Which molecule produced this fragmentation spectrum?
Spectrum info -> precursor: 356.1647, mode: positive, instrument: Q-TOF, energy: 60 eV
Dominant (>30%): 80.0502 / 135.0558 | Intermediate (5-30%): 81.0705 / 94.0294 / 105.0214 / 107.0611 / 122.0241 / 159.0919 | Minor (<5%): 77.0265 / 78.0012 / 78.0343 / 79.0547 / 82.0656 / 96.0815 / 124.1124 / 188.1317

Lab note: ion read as [M+H]+, so M = 356.1647 - 1.0073 = 355.1574 Da.
Formula: C16H25N3O4S, +2.4 ppm, RDBE 6 (one of 59 candidates at 10 ppm).
The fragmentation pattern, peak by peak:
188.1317 C12H16N2+, loss of C4H10NO4S
135.0558 C7H7N2O+, loss of C9H19NO3S
107.0611 C6H7N2+, loss of C10H19NO4S
105.0214 C6H3NO+, loss of C10H23N2O3S
81.0705 C6H9+, loss of C10H17N3O4S
80.0502 C5H6N+, loss of C11H20N2O4S
79.0547 C6H7+, loss of C10H19N3O4S
78.0343 C5H4N+, loss of C11H22N2O4S
77.0265 C5H3N+, loss of C11H23N2O4S
Matched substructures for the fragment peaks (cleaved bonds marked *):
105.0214 *C(=O)c1ccc(*)nc1
80.0502 *c1ccc(*)nc1
78.0343 *c1ccc(*)nc1
77.0265 *c1ccc(*)nc1
The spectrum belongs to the C16H25N3O4S compound CCCC1(COC)CCCN1C(=O)c1ccc(S(=O)(=O)NC)nc1.
